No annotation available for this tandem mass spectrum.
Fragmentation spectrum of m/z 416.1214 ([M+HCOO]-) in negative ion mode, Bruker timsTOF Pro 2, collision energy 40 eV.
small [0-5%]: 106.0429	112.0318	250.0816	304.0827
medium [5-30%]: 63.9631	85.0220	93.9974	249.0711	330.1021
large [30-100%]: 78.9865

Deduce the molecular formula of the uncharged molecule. C15H19F2N5O2S
Connectivity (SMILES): n1cnc(CNc2cccc3c2CCN(S(C)(=O)=O)C3)n1CC(F)F
